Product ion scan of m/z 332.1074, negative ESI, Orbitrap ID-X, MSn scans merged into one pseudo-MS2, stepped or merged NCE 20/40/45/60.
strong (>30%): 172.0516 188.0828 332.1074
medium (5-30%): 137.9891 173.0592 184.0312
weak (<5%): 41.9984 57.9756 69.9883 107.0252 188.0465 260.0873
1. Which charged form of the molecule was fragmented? [M-H]-
2. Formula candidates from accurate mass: C16H19N3O3S (-0.1 ppm), C14H13F2N7O (-0.9 ppm), C16H16F5NO (-1.6 ppm), C9H16FN9O2S (+4.5 ppm); 33 CHNOPSFCl formulas within 5 ppm
3. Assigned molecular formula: C16H19N3O3S
4. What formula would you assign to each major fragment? 260.0873 C13H14N3OS-, 184.0312 C7H8N2O2S-, 137.9891 C5H2N2OS-, 41.9984 CNO-
5. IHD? 9
6. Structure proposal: CCOC(=O)c1sc(NC(=O)c2ccc(N(C)C)cc2)nc1C
